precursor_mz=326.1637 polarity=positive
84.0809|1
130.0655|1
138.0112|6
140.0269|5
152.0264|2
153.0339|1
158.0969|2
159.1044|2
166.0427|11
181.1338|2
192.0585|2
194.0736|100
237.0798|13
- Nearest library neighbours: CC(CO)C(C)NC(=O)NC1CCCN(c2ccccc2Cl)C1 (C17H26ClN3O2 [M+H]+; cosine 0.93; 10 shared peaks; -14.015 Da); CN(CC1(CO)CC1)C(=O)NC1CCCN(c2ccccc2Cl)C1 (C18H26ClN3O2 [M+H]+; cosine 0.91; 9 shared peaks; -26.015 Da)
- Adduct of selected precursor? [M+H]+
- Which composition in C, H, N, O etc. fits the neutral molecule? C16H24ClN3O2
- Which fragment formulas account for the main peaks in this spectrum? 237.0798 C12H14ClN2O+; 194.0736 C11H13ClN+; 166.0427 C9H9ClN+; 140.0269 C7H7ClN+; 138.0112 C7H5ClN+
- Can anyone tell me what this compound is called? 1-[1-(2-chlorophenyl)piperidin-3-yl]-3-(2-hydroxy-2-methylpropyl)urea
- What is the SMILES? CC(C)(O)CNC(=O)NC1CCCN(c2ccccc2Cl)C1
- Instrument: Bruker timsTOF Pro 2
- Collision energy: 40 eV
- Collision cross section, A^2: 176.0
